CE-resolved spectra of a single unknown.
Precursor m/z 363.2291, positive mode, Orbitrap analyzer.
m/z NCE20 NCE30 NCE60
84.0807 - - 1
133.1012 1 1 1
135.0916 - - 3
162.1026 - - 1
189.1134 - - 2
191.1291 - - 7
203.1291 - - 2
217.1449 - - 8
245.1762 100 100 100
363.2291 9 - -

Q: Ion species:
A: [M+H]+
Q: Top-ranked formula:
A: C21H26N6
Q: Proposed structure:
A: c1ccc2c(c1)ncn2CC1CCCN1c1cc(N2CCCCC2)ncn1
Q: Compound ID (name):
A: 1-({1-[6-(piperidin-1-yl)pyrimidin-4-yl]pyrrolidin-2-yl}methyl)-1H-1,3-benzodiazole
